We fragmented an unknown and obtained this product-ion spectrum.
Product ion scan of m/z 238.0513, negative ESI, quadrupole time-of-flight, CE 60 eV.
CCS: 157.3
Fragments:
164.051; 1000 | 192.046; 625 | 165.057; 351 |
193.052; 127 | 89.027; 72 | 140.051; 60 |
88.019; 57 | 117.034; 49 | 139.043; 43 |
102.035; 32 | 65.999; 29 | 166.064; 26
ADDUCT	[M-H]-
FORMULA	C14H9NO3
SMILES	O=C(O)c1ccc2noc(-c3ccccc3)c2c1
